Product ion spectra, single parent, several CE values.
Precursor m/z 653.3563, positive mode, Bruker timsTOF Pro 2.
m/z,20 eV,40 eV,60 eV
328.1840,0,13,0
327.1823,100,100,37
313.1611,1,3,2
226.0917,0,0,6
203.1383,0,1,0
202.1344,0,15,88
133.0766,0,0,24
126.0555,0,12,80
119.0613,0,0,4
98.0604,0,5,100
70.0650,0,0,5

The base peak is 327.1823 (C18H23N4O2+) when the collision energy is low and 98.0604 (C5H8NO+) when it is high.
Adduct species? [2M+H]+. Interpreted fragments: 327.1823 C18H23N4O2+; 202.1344 C12H16N3+; 133.0766 C8H9N2+; 126.0555 C6H8NO2+; 98.0604 C5H8NO+. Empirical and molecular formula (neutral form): C18H22N4O2. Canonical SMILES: O=C1CCCN1CC(=O)N1CCCC(c2c[nH]c3ncccc23)C1.
